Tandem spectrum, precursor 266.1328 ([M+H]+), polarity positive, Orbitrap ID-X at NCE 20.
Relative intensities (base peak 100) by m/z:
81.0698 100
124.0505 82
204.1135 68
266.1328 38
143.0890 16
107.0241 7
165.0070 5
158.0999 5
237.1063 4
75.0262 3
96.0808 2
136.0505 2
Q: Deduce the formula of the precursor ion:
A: C13H20N3OS+
Q: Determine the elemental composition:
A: C13H19N3OS
Q: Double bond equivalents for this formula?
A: 6
Q: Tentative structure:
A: CCSC1CCCC(NC(=O)c2cncnc2)C1
